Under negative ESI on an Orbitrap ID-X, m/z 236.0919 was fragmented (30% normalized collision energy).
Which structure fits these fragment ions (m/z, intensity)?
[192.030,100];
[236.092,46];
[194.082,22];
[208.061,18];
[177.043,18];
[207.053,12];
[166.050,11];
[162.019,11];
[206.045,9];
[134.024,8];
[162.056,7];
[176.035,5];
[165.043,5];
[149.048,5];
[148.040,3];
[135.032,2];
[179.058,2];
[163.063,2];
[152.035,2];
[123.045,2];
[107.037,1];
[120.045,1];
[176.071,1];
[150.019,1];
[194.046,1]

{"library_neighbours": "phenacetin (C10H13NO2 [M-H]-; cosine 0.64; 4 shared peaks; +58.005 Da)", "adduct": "[M-H]-", "formula": "C12H15NO4", "neutral_losses": "C2H4 (ethylene) to 208.061; C2H2O (ketene) to 194.082", "smiles": "CCOc1cc(NC(C)=O)ccc1C(=O)OC", "name": "Ethopabate"}
